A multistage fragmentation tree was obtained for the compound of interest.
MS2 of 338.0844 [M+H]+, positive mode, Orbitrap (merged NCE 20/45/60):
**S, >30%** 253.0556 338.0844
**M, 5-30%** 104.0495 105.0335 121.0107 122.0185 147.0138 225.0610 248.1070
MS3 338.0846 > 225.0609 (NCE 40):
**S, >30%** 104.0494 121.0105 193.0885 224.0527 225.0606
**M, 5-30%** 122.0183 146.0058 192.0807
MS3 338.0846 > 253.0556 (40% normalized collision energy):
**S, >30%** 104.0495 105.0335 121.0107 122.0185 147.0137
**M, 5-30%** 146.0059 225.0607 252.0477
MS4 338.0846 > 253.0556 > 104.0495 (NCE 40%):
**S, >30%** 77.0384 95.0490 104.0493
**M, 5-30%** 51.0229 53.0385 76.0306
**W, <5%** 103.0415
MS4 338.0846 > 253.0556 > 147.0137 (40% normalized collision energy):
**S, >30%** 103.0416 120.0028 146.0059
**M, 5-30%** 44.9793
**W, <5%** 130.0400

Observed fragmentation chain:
C19H16NO3S+ -(C5H5O3)-> C14H11NS+
C19H16NO3S+ -(C4H5O2)-> C15H11NOS+ -(C7H6O)-> C8H5NS+
1. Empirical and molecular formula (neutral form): C19H15NO3S
2. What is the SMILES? C1(=O)OCCC1Sc1nc(-c2ccccc2)c(-c2ccccc2)o1
